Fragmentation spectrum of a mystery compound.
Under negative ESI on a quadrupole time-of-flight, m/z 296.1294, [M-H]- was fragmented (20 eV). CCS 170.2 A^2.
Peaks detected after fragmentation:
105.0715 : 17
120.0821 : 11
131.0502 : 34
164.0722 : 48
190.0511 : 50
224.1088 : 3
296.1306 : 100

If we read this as [M-H]-, the neutral should be 296.1294 + 1.0073 = 297.1367 Da.
Candidate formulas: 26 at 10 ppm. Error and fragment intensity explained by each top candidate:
C18H19NO3 +0.6 ppm, 100%
C8H17F2N7O3 +2.0 ppm, 100%
C13H20ClN5O +3.5 ppm, 100%
C12H20N5O2P +4.1 ppm, 100%
Tied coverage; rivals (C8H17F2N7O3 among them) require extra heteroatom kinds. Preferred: C18H19NO3, +0.6 ppm, RDBE 10.
Working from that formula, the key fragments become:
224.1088 C15H14NO-, loss of C3H4O2
190.0511 C10H8NO3-, loss of C8H10
164.0722 C9H10NO2-, loss of C9H8O
131.0502 C9H7O-, loss of C9H11NO2
120.0821 C8H10N-, loss of C10H8O3
105.0715 C8H9-, loss of C10H9NO3
Bond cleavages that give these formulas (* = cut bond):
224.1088 *c1ccc(NC(=O)Cc2cccc(C)c2)cc1
190.0511 *C(=O)Nc1ccc(CCC(=O)O)cc1
164.0722 *Nc1ccc(CCC(=O)O)cc1
131.0502 *C(=O)Cc1cccc(C)c1
Our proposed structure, Cc1cccc(CC(=O)Nc2ccc(CCC(=O)O)cc2)c1, matches the formula C18H19NO3.
